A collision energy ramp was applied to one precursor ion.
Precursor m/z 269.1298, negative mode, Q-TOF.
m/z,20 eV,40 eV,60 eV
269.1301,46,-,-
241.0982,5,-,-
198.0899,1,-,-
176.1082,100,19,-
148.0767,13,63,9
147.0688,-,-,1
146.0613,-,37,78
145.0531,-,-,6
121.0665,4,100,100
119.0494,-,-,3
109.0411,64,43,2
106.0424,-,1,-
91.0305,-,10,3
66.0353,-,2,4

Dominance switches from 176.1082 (C11H14NO-) to 121.0665 (C8H9O-) across the collision energy range.
adduct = [M-H]-
fragments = 176.1082 C11H14NO-, 148.0767 C9H10NO-, 146.0613 C9H8NO-, 121.0665 C8H9O-, 109.0411 C5H5N2O-
formula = C16H18N2O2
smiles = Cc1cc(C)c2c(c1)C(NC(=O)c1ccc[nH]1)CCO2
